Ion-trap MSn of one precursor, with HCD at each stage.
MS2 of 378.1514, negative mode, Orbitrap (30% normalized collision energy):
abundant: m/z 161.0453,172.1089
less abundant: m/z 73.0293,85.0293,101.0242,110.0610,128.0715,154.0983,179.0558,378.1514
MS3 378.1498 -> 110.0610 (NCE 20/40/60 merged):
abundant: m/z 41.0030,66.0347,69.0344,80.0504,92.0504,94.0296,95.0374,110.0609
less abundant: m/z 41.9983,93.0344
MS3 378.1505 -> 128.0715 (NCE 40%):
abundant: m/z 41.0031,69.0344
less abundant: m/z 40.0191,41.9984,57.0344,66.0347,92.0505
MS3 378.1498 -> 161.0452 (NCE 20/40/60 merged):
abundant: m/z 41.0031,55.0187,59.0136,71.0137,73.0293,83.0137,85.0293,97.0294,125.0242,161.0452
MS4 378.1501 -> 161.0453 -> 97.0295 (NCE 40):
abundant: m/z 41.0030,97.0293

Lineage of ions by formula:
C14H24N3O9- -(C8H16N2O8)-> C6H8NO-
C14H24N3O9- -(C8H14N2O7)-> C6H10NO2-
C14H24N3O9- -(C8H15N3O4)-> C6H9O5- -(CH4O3)-> C5H5O2-
What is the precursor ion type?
[M-H]-
Give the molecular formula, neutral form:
C14H25N3O9
Write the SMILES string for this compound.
CC1OC(OC2C(O)C(O)C(O)C(O)C2O)C(N)CC1N=C(N)C(=O)O
What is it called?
Kasuminl
What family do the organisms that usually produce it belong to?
Streptomycetaceae
